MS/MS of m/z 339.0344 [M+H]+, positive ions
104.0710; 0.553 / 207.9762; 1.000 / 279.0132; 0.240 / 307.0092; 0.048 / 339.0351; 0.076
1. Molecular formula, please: C14H15BrN2O3
2. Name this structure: methyl (2S)-2-[2-(5-bromo-1H-indol-3-yl)acetamido]propanoate
3. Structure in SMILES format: COC(=O)C(C)NC(=O)Cc1c[nH]c2ccc(Br)cc12
4. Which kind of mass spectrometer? Bruker timsTOF Pro 2
5. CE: 20 eV
6. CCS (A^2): 241.4
